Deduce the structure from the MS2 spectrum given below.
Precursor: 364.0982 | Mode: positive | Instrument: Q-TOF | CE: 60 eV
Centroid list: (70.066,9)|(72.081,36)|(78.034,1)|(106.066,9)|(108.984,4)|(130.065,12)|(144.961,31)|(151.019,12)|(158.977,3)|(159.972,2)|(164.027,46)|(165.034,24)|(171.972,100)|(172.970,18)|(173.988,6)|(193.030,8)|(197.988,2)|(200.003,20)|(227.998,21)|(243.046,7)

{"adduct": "[M+H]+", "neutral_mass": "363.0905", "precursor_ion": "C18H20Cl2N3O+", "fragments": "227.998 C10H8Cl2NO+, 171.972 C7H4Cl2N+, 164.027 C9H7ClN+, 144.961 C6H3Cl2+, 72.081 C4H10N+", "diagnostic_ions": "70.066 = pyrrolinium (proline/pyrrolidine immonium)", "formula": "C18H19Cl2N3O", "rdbe": "10", "groups": "lactam; tertiary amine; benzene ring; pyridine; aryl chloride", "smiles": "C1CN(c2ccc(Cl)c(Cl)c2)C(=O)C1N(C)CCc1ccccn1"}
